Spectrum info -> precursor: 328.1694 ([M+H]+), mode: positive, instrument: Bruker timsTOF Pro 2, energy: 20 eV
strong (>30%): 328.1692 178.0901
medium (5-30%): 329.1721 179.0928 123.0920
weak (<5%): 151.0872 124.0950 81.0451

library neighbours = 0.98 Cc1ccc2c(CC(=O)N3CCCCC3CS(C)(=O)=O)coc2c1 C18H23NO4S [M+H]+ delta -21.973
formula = C15H25N3O3S
precursor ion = C15H26N3O3S+
smiles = O=S(C)(=O)CC1CCCCN1C(=O)Cc1ccn(C(C)C)n1
